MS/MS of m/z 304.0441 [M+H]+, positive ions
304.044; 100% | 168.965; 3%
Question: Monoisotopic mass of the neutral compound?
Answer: 303.0371
Question: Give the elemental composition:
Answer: C14H14BrN3
Question: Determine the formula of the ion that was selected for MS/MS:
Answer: C14H15BrN3+
Question: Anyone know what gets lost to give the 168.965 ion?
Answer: C7H9N3
Question: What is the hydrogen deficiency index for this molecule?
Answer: 9
Question: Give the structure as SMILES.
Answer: Brc1cccc(CNc2ccnc(C3CC3)n2)c1
Question: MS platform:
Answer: Orbitrap ID-X
Question: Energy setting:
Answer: NCE 20%
